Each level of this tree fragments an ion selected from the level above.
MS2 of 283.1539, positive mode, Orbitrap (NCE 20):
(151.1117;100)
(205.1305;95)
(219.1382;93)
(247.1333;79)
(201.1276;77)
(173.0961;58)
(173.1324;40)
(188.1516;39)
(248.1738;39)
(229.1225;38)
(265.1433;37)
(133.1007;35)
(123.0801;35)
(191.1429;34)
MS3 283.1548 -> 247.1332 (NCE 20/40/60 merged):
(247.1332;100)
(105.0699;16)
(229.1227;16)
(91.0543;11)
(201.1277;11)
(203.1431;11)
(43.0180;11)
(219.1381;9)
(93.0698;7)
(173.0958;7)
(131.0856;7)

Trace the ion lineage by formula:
C15H23O5+ -(H4O2)-> C15H19O3+
Q: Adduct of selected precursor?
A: [M+H]+
Q: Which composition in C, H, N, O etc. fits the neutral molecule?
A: C15H22O5
Q: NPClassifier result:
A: Terpenoids > Sesquiterpenoids
Q: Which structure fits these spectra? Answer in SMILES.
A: CC1CCC2C(C)C(=O)OC3OC4(C)CCC1C32OO4
Q: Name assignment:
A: artemisinin
Q: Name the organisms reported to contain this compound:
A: Artemisia annua, Artemisia herba-alba, among others
